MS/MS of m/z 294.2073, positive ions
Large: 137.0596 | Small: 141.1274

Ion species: [M+H]+
Formula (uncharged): C17H27NO3
Which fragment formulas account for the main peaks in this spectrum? 141.1274 C9H17O+, 137.0596 C8H9O2+
What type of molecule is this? Phenols / Methoxyphenols
Which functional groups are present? amide; phenol; methoxy; benzene ring; long alkyl chain
Elucidated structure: CCCCCCCCC(=O)NCc1ccc(O)c(OC)c1
Best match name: Nonivamide
Instrument: Orbitrap ID-X
Energy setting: 15% (normalized)
